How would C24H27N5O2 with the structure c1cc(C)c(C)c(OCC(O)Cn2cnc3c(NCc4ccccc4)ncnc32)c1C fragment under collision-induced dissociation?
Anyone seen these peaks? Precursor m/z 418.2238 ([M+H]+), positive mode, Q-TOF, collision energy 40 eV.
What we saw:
mz,intensity
91.054,184
121.051,96
135.055,40
147.117,34
148.062,123
160.089,38
175.112,79
226.109,186
239.117,999
266.140,189
282.135,122
418.225,145
